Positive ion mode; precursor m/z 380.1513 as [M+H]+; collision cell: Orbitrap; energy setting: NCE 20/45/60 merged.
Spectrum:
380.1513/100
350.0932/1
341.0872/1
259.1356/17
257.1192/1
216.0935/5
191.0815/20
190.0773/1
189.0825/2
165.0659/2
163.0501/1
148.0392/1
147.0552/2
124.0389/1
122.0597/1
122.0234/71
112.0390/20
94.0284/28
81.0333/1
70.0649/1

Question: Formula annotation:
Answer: C20H18FN5O2
Question: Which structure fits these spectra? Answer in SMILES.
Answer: O=C(c1cncc(O)c1)N1CCN(c2ncnc(-c3ccccc3)c2F)CC1
